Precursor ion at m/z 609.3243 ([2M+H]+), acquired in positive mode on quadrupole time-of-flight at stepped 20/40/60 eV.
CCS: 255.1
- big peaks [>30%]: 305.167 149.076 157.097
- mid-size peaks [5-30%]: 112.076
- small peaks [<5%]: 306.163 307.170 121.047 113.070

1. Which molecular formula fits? C17H21FN2O2
2. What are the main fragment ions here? 157.097 C7H13N2O2+, 149.076 C10H10F+, 112.076 C6H10NO+
3. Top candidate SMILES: CN1C(=O)CCCC1C(=O)NC1CCCc2cc(F)ccc21
4. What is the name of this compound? N-[(1S)-6-fluoro-1,2,3,4-tetrahydronaphthalen-1-yl]-1-methyl-6-oxopiperidine-2-carboxamide
